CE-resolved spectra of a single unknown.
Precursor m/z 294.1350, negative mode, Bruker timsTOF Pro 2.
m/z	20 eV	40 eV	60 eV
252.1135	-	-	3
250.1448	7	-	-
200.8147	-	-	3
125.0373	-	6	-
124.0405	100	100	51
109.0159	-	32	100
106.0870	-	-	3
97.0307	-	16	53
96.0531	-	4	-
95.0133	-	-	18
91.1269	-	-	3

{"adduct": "[M-H]-", "fragments": "124.0405 C6H6NO2-; 97.0307 C5H5O2-; 95.0133 C5H3O2-", "formula": "C15H21NO5", "smiles": "CCOC1CC(N(C)C(=O)c2ccc(C(=O)O)o2)C1(C)C"}
